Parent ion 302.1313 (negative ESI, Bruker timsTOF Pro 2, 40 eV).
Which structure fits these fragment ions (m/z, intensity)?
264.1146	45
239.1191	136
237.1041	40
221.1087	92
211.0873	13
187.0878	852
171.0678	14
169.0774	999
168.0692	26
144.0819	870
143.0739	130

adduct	[M-H]-
formula	C16H18FN3O2
smiles	Cc1cc(C)c2cc(C(=O)N3CC(F)CC3C(N)=O)[nH]c2c1
